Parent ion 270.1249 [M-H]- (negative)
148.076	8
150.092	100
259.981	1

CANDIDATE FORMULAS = C15H17N3O2 (+0.4 ppm), C7H21N5O4S (+2.8 ppm), C9H23Cl2N5 (-3.2 ppm), C8H14FN9O (+6.1 ppm), C14H22ClNO2 (-6.4 ppm); 20 CHNOPSFCl formulas within 10 ppm
FORMULA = C15H17N3O2
SMILES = O=C(Nc1cccnc1)N1CCCCC1c1ccco1
INSTRUMENT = Bruker timsTOF Pro 2
COLLISION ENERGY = 20 eV
